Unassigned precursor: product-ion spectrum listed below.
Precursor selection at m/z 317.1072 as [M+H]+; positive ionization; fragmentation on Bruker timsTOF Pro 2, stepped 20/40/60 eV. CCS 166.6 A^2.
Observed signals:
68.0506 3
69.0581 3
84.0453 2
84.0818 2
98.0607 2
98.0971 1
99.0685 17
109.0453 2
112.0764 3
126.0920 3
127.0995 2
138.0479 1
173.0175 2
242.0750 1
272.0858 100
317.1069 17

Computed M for [M+H]+: 317.1072 - 1.0073 = 316.0999
formula_candidates=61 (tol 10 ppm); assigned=C14H18ClFN2O3; error=+2.9 ppm; rdbe=6
Sub-formulas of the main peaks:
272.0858 C13H16ClFNO2+, loss of formamide (or NH3 + CO) (CH3NO)
112.0764 C6H10NO+, loss of C8H9ClFNO2
99.0685 C5H9NO+, loss of C9H10ClFNO2
69.0581 C4H7N+, loss of C10H12ClFNO3
Result: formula C14H18ClFN2O3, SMILES C1CN(CCOc2ccc(F)cc2Cl)C(C(N)=O)C(C)O1
